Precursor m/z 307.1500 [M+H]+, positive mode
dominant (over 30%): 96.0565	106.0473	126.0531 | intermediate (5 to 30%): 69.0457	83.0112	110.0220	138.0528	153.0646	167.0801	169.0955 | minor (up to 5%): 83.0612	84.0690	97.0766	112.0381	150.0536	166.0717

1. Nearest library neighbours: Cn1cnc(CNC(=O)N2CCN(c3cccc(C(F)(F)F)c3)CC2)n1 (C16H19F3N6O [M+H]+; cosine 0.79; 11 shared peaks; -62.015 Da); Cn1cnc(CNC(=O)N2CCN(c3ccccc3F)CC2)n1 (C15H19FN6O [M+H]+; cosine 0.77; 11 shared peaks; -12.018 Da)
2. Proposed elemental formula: C11H17F3N6O
3. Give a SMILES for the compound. Cn1cnc(CNC(=O)N2CCN(CC(F)(F)F)CC2)n1
4. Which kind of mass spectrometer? Bruker timsTOF Pro 2
5. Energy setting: 60 eV
6. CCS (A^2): 168.9
